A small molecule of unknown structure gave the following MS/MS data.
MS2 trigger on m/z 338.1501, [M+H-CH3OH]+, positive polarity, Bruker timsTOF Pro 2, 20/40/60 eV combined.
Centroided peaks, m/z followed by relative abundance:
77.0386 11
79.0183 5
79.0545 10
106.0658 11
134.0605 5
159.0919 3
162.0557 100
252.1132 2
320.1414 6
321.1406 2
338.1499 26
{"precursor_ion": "C19H20N3O3+", "fragments": "320.1414 C19H18N3O2+; 162.0557 C9H8NO2+; 159.0919 C10H11N2+; 134.0605 C8H8NO+; 106.0658 C7H8N+; 79.0545 C6H7+; 77.0386 C6H5+", "neutral_losses": "H2O (water) to 320.1414", "formula": "C20H23N3O4", "smiles": "CCc1[nH]c(C(=O)Nc2ccccc2N2CCCC2=O)c(C)c1C(=O)OC"}
